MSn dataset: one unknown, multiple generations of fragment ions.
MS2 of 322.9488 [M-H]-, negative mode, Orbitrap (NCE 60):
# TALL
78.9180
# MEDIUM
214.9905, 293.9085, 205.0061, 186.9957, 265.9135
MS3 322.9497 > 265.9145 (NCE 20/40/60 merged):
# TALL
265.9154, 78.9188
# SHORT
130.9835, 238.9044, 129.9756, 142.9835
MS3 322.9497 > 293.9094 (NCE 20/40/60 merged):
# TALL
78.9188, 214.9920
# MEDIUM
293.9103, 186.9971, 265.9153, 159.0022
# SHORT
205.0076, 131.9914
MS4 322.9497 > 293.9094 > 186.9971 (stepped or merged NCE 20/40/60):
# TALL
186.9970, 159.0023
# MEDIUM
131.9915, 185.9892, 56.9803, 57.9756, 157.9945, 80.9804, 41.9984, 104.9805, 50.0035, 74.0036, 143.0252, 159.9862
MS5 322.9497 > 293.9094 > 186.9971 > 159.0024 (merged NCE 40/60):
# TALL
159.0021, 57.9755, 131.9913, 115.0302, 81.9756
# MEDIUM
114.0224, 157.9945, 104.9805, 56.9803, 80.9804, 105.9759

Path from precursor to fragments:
C12H8BrN2O2S- -(C3H5O)-> C9H3BrN2OS-
C12H8BrN2O2S- -(C2H5)-> C10H3BrN2O2S- -(CBrO)-> C9H3N2OS- -(CO)-> C8H3N2S-
- Provide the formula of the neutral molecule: C12H9BrN2O2S
- Structure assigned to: 7-bromo-8-ethoxy[1]benzothieno[2,3-d]pyrimidin-4(3H)-one
- Molecular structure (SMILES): CCOc1c(Br)ccc2c1sc1nc[nH]c(=O)c12
